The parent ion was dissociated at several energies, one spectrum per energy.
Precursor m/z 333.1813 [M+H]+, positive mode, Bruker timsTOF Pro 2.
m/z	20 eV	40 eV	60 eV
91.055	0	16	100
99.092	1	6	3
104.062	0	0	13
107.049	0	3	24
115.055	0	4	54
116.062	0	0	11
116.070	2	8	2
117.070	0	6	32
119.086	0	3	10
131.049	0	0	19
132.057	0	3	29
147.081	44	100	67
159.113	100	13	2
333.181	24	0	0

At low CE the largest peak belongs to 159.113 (C7H15N2O2+); by high CE, 91.055 (C7H7+) is largest.
Q: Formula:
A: C18H24N2O4
Q: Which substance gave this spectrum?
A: 2-methoxy-1-[4-(6-methoxy-2,3-dihydro-1H-indene-1-carbonyl)piperazin-1-yl]ethan-1-one
Q: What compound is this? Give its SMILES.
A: COCC(=O)N1CCN(C(=O)C2CCc3ccc(OC)cc32)CC1
